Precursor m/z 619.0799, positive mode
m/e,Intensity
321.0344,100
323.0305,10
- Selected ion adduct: [2M+Na]+
- Predicted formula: C12H14N2O3S2
- Which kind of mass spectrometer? Bruker timsTOF Pro 2
- Which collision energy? 20 eV
- CCS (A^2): 239.6
